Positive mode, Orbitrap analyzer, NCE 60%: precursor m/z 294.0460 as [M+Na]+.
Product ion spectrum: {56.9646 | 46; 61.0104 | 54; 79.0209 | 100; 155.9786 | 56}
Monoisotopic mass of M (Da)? 271.0569. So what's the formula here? C11H8F3N3O2. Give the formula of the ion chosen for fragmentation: C11H8F3N3NaO2+. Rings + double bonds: 8. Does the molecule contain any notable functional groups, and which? carboxylic acid; pyrazole; pyrimidine; trifluoromethyl. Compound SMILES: O=C(O)c1cc2nc(C3CC3)cc(C(F)(F)F)n2n1.
